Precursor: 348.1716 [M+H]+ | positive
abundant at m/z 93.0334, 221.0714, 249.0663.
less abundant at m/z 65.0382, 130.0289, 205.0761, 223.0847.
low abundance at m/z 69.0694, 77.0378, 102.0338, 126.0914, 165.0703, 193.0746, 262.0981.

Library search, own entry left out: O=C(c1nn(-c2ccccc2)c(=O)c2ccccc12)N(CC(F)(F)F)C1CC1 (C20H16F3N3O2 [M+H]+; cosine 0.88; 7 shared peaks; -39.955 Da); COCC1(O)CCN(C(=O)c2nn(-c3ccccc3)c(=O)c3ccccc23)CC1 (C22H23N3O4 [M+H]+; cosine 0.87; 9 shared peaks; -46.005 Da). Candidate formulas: C12H23FN7O2P (+2.4 ppm), C21H21N3O2 (+2.7 ppm), C16H21F4N3O (+6.5 ppm), C9H27FN7O2PS (-7.3 ppm); 51 CHNOPSFCl formulas within 10 ppm. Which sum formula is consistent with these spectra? C21H21N3O2. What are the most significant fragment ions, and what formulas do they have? 249.0663 C15H9N2O2+; 221.0714 C14H9N2O+; 93.0334 C6H5O+. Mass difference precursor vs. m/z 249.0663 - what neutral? C6H13N. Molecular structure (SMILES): c12ccccc1c(C(=O)N(C)C1CCCC1)nn(-c1ccccc1)c2=O. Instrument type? Bruker timsTOF Pro 2. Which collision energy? 40 eV. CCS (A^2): 183.9.
